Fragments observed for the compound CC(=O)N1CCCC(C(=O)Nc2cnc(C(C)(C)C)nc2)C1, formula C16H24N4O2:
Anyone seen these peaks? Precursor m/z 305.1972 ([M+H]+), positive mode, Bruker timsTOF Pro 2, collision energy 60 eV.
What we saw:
> 30 %	84.0819 / 112.0767
5–30 %	96.0570 / 122.0722 / 135.0930 / 136.0887 / 137.0958 / 148.0512 / 149.0955 / 152.1189 / 162.0675 / 163.0754 / 164.1190 / 178.0981
≤ 5 %	94.0661 / 109.0644
CCS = 177.0
